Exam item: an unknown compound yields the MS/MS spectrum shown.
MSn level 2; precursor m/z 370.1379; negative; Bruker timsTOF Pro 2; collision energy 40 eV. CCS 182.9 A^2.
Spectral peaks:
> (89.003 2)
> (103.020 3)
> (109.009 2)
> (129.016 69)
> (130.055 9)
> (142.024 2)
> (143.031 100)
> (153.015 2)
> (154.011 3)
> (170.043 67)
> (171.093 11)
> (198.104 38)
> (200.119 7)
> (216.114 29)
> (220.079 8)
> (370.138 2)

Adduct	[M-H]-
Neutral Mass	371.1445
Formula	C20H19F2N3O2
Rdbe	12
Groups	amide; benzene ring; imidazole; aryl fluoride
Smiles	CC(C)(Cc1nc2ccccc2[nH]1)C(=O)NC1COc2cc(F)cc(F)c21
